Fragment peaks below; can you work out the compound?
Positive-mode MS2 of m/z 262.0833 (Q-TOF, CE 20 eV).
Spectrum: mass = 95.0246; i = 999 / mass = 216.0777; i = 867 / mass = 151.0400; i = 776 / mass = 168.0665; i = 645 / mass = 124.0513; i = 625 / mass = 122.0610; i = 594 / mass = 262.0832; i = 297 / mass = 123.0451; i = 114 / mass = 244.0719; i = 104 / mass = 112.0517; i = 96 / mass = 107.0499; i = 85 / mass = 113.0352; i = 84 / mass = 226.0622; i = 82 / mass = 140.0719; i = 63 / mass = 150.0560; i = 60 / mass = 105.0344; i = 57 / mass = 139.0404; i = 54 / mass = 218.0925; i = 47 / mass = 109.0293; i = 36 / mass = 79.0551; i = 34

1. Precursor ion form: [M+H]+
2. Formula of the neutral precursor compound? C12H11N3O4
3. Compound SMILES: O=C(O)C1c2ccoc2CCN1C(=O)c1cnc[nH]1
